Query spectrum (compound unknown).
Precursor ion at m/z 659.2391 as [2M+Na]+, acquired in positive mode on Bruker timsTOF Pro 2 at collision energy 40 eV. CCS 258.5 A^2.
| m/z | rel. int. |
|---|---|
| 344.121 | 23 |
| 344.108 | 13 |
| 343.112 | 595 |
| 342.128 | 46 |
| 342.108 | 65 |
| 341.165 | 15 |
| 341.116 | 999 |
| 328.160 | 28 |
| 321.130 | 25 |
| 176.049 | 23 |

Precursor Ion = C32H38Cl2N8NaO2+
Formula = C16H19ClN4O
Rdbe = 9
Groups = urea, benzene ring, pyrazole, aryl chloride
Smiles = CC(C)n1cc(NC(=O)N2CCc3ccc(Cl)cc3C2)cn1
Name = 7-chloro-N-[1-(propan-2-yl)-1H-pyrazol-4-yl]-1,2,3,4-tetrahydroisoquinoline-2-carboxamide
